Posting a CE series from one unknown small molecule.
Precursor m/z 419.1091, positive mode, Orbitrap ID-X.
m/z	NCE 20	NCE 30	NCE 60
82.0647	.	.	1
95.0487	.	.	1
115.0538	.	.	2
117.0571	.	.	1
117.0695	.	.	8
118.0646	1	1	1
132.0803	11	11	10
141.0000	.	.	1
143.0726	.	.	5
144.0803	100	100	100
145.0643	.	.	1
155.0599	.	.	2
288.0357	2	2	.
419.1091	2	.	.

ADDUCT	[M+H]+
FRAGMENTS	144.0803 C10H10N+; 132.0803 C9H10N+
FORMULA	C20H22N2O4S2
SMILES	O=S1(=O)CC(NCCc2c[nH]c3ccccc23)C(S(=O)(=O)c2ccccc2)C1
